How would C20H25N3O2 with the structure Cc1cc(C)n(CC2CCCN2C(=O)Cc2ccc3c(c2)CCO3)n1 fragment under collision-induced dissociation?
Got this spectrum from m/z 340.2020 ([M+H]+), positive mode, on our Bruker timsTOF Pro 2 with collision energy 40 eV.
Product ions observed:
abundant, over 30%: 244.134; 133.065; 84.081
low abundance, up to 5%: 214.123; 180.150
